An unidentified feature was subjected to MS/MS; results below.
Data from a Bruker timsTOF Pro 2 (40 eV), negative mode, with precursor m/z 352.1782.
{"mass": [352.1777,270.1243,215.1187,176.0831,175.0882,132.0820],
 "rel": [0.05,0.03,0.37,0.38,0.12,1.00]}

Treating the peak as [M-H]- leaves a neutral of 352.1782 + 1.0073 = 353.1855 Da.
Considering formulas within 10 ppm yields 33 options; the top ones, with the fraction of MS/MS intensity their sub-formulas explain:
C19H23N5O2 +0.9 ppm, 100%
C14H24ClN9 +3.3 ppm, 100%
C17H22F3N5 +7.8 ppm, 100%
Fragment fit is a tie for C19H23N5O2 and C14H24ClN9. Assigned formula C19H23N5O2 (+0.9 ppm, RDBE 11).
Peak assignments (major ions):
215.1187 C13H15N2O-, loss of C6H7N3O
176.0831 C9H10N3O-, loss of C10H12N2O
175.0882 C10H11N2O-, loss of C9H11N3O
132.0820 C9H10N-, loss of C10H12N4O2
Assign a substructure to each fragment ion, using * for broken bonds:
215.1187 *CCC(*)NC(=O)c1ccc(C2CC2)nc1C
176.0831 *C1CCC(=O)NC1c1ccnn1C
175.0882 *NC(=O)c1ccc(C2CC2)nc1C
132.0820 *c1ccc(C2CC2)nc1C
The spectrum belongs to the C19H23N5O2 compound Cc1nc(C2CC2)ccc1C(=O)NC1CCC(=O)NC1c1ccnn1C.
